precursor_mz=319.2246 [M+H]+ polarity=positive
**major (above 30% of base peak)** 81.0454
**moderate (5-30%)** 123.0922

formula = C16H26N6O
precursor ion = C16H27N6O+
fragments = 123.0922 C7H11N2+; 81.0454 C4H5N2+
smiles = CCCn1cc(CN2CCC(c3nc(N(C)C)no3)CC2)cn1
instrument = Bruker timsTOF Pro 2
collision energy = 60 eV
ccs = 180.8
